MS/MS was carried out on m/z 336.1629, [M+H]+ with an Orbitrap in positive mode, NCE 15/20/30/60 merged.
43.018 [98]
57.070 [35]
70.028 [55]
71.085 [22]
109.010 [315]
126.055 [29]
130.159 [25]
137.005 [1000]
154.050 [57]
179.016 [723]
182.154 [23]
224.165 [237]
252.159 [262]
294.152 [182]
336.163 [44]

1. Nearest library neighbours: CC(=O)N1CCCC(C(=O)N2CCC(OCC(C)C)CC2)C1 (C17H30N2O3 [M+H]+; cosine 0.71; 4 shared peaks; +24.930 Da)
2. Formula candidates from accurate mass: C18H25NO3S (+0.3 ppm), C16H27F2NS2 (+1.0 ppm), C11H25N7OS2 (-1.7 ppm), C12H26N5O2PS (+3.4 ppm); 18 CHNOPSFCl formulas within 5 ppm
3. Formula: C18H25NO3S
4. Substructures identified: lactam; ketone; thiophene
5. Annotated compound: 4-acetyl-1-(2-ethylhexyl)-3-hydroxy-5-(2-thienyl)-1,5-dihydro-2H-pyrrol-2-one
6. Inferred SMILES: C1(c2cccs2)C(C(C)=O)=C(O)C(=O)N1CC(CC)CCCC
